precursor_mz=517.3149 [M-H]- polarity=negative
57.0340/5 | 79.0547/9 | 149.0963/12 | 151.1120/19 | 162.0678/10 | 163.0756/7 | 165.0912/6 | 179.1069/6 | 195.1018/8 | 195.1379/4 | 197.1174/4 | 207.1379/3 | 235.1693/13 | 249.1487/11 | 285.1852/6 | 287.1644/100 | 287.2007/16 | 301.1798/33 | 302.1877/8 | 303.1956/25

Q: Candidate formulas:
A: C26H48ClFN4OS (+0.1 ppm), C30H46O7 (-4.2 ppm), C21H48FN4O7P (-4.4 ppm); 66 CHNOPSFCl formulas within 5 ppm
Q: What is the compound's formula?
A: C30H46O7
Q: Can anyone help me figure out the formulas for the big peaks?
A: 303.1956 C19H27O3-; 301.1798 C19H25O3-; 287.2007 C19H27O2-; 287.1644 C18H23O3-; 151.1120 C10H15O-
Q: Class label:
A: Prenol lipids
Q: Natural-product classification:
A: Terpenoids / Triterpenoids / Lanostane, Tirucallane and Euphane triterpenoids
Q: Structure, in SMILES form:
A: CC(CC(=O)CC(C)C1CC(O)C2(C)C3=C(C(=O)CC12C)C1(C)CCC(O)C(C)(C)C1CC3O)C(=O)O
Q: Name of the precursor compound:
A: Ganoderic Acid C2
Q: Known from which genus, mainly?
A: Ganoderma
Q: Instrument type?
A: Orbitrap ID-X
Q: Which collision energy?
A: NCE 60%
